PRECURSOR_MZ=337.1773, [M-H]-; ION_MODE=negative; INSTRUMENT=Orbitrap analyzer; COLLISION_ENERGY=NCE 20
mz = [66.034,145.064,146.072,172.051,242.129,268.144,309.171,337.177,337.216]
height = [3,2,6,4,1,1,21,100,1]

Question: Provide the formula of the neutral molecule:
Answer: C18H22N6O
Question: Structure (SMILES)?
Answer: Cc1nnnn1-c1cccc(NC(=O)C(CC(C)C)n2cccc2)c1
